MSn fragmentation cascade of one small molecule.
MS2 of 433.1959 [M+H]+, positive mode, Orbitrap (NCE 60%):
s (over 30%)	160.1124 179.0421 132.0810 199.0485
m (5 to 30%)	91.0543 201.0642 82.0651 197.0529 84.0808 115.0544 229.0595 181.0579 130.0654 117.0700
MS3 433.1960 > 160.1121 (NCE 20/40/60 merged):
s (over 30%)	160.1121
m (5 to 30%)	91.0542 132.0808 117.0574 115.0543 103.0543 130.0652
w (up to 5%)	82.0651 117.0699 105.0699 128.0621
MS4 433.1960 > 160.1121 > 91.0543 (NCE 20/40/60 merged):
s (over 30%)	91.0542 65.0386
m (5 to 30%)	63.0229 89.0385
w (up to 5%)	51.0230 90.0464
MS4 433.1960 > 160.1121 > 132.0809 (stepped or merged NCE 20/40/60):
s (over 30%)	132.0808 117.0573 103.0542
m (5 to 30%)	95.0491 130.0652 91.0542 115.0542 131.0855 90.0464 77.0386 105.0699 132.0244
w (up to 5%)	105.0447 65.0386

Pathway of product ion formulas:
C21H24F3N6O+ -(C10H10F3N5O)-> C11H14N+ -(C4H7N)-> C7H7+
C21H24F3N6O+ -(C10H10F3N5O)-> C11H14N+ -(C2H4)-> C9H10N+
Molecular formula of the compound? C21H23F3N6O
Which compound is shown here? Vofopitant
Annotated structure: c1(-n2nnnc2C(F)(F)F)ccc(OC)c(CNC2CCCNC2c2ccccc2)c1
